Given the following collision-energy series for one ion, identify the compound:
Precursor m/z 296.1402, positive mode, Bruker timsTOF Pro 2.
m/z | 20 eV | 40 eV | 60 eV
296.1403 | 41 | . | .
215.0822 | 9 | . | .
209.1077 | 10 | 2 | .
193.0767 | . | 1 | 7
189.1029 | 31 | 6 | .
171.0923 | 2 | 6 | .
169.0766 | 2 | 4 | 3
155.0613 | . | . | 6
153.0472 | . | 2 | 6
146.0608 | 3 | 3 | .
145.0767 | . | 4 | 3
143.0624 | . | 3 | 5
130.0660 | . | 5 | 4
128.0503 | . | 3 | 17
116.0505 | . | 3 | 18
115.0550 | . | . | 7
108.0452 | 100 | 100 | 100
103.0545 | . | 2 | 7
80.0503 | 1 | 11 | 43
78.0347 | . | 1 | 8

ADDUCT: [M+H]+
FORMULA: C17H17N3O2
SMILES: C(=O)(c1[nH]ccc1C)N1CCOC(c2cccc(C#N)c2)C1
